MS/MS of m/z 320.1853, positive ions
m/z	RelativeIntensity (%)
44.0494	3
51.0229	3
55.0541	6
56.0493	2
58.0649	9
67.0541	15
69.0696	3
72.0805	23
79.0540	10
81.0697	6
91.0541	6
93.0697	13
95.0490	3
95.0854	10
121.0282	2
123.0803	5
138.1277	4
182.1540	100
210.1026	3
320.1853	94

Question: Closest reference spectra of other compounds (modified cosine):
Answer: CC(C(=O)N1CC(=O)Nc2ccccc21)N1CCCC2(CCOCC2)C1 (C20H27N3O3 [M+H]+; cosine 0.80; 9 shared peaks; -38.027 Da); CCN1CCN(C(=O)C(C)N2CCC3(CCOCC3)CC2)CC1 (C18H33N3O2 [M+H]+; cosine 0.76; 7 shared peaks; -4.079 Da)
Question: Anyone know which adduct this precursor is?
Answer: [M+H]+
Question: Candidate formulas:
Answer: C8H23F2N7O4 (+0.2 ppm), C18H25NO4 (-1.0 ppm), C9H24F3N7S (+4.5 ppm), C15H26FNO5 (-4.6 ppm); 12 CHNOPSFCl formulas within 5 ppm
Question: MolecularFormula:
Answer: C18H25NO4
Question: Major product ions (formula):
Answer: 182.1540 C11H20NO+, 95.0854 C7H11+, 93.0697 C7H9+, 81.0697 C6H9+, 79.0540 C6H7+, 72.0805 C4H10N+, 67.0541 C5H7+, 58.0649 C3H8N+
Question: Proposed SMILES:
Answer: C1N(CCOc2ccccc2C(=O)O)CCCC12CCOCC2
Question: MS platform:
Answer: Orbitrap ID-X, MSn scans merged into one pseudo-MS2
Question: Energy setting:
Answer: merged NCE 20/40/45/60
